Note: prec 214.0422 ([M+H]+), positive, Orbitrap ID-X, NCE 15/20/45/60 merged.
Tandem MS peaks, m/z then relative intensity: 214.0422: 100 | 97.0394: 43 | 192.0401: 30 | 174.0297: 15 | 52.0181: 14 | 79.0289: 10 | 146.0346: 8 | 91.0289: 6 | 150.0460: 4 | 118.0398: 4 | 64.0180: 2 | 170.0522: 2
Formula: C8H5F2N3O2
Smiles: O=C(O)c1c(C(F)F)nc2cnccn12
